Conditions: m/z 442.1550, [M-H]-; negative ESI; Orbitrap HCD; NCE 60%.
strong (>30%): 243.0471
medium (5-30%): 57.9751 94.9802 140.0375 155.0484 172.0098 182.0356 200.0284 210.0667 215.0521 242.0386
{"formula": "C21H25N5O4S", "groups": "amide; carbamate; thioether; benzene ring; indole; piperazine; pyrimidine", "smiles": "CCOC(=O)N1CCN(C(=O)CSc2nc3c([nH]c4ccccc43)c(=O)n2CC)CC1"}
